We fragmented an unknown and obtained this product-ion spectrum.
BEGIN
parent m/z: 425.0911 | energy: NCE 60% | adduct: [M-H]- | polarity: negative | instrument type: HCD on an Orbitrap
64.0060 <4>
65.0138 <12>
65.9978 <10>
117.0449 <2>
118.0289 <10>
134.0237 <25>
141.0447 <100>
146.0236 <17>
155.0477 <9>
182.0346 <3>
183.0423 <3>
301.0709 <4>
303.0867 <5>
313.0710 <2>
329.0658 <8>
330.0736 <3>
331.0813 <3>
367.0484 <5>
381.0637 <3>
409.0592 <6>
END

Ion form [M-H]-; neutral M computed as 425.0911 + 1.0073 = 426.0984.
Elemental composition C20H18N4O5S (-3.3 ppm, RDBE 14), picked from 136 formulas within 5 ppm.
Fragments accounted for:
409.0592 C19H13N4O5S-, loss of CH4
331.0813 C18H11N4O3-, loss of C2H6O2S
329.0658 C18H9N4O3-, loss of C2H8O2S
Formula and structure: C20H18N4O5S; COc1cccc(-c2nc3c(c(S(C)(=O)=O)nn3-c3ccccc3)c(=O)[nH]2)c1OC
